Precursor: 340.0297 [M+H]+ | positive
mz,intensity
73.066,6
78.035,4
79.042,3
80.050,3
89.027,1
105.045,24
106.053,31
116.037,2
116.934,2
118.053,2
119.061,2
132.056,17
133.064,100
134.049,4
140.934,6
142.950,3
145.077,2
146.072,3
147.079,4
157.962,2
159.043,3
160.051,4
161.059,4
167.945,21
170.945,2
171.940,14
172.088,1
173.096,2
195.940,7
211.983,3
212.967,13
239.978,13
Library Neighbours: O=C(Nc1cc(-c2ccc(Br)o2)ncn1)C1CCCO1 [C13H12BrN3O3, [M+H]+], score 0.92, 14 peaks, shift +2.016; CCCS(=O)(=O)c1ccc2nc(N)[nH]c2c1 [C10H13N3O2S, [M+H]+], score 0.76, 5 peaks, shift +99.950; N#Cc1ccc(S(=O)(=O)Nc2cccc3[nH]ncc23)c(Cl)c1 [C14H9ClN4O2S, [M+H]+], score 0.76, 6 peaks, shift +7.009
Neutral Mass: 339.0219
Formula: C13H14BrN3O3
Fragments: 239.978 C8H7BrN3O+; 160.051 C8H6N3O+; 132.056 C7H6N3+; 73.066 C4H9O+
Smiles: CCC(OC)C(=O)Nc1cc(-c2ccc(Br)o2)ncn1
Instrument: Bruker timsTOF Pro 2
Collision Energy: 60 eV
Ccs: 172.9
